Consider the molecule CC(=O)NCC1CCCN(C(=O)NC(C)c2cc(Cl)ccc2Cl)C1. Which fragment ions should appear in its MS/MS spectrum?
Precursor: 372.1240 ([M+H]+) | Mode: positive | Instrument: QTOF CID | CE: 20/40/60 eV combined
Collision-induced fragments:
[183.1132(1000) | 141.1026(925) | 157.1338(618) | 98.0968(277) | 372.1242(265) | 200.1394(148) | 172.9921(82) | 96.0813(81) | 137.0155(58) | 81.0702(46) | 102.0469(42) | 124.0760(36) | 115.1234(35) | 101.0390(24)]
CCS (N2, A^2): 185.9
